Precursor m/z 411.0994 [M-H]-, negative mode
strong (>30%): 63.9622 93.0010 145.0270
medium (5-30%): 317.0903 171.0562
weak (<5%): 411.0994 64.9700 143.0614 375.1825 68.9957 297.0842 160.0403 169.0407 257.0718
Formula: C19H19F3N2O3S
Smiles: CCS(=O)(=O)N1CCCc2cc(NC(=O)c3ccccc3C(F)(F)F)ccc21
Instrument: Orbitrap ID-X, MSn scans merged into one pseudo-MS2
Collision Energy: NCE 15/20/40/60 merged
